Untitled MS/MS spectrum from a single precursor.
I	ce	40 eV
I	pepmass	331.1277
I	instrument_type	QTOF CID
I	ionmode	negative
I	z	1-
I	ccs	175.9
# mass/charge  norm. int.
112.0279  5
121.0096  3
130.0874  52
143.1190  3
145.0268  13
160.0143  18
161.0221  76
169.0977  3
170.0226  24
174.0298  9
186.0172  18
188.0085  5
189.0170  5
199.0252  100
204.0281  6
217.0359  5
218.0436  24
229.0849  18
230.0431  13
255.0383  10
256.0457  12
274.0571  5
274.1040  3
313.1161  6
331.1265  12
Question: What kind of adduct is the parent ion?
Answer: [M-H]-
Question: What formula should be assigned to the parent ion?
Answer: C15H18F3N2O3-
Question: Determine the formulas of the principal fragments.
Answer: 218.0436 C9H7F3NO2-; 199.0252 C9H4F3NO-; 161.0221 C7H4F3O-
Question: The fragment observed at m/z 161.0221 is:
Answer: C7H4F3O-
Question: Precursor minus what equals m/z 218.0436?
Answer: C6H11NO
Question: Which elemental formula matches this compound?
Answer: C15H19F3N2O3
Question: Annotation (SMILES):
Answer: CNC(=O)C(CC(C)C)NC(=O)c1ccc(C(F)(F)F)cc1O
